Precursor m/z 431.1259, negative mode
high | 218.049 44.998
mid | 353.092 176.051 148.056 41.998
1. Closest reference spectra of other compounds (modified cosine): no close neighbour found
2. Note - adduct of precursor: [M+HCOO]-
3. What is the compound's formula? C20H19FN2O5
4. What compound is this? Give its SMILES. C1Cc2ccc(F)cc2C(C(=O)NCc2ccc3c(c2)OCO3)N1C(=O)OC
5. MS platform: Orbitrap ID-X
6. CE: NCE 60%
